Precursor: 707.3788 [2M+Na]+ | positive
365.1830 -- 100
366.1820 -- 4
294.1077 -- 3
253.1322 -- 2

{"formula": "C20H26N2O3", "fragments": "365.1830 C20H26N2NaO3+", "groups": "amide, benzene ring, pyrrolidine", "smiles": "O=C(C1Cc2ccccc2CN1C(=O)COCC1CC1)N1CCCC1", "instrument": "Bruker timsTOF Pro 2", "collision_energy": "60 eV", "ccs": "255.9"}
